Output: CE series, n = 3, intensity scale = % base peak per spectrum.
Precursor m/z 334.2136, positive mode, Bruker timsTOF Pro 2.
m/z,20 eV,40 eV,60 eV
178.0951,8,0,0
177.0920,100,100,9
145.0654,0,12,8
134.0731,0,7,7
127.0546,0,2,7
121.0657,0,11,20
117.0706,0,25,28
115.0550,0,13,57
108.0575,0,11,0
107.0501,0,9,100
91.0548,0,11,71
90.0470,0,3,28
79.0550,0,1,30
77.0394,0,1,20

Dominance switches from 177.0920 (C11H13O2+) to 107.0501 (C7H7O+) across the collision energy range.
ADDUCT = [M+H]+
FRAGMENTS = 177.0920 C11H13O2+; 145.0654 C10H9O+; 121.0657 C8H9O+; 117.0706 C9H9+; 115.0550 C9H7+; 108.0575 C5H6N3+; 107.0501 C7H7O+; 91.0548 C7H7+
FORMULA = C18H27N3O3
SMILES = COc1ccc(CN2CCN(C(=O)N(C)C)CC2)cc1OC1CC1
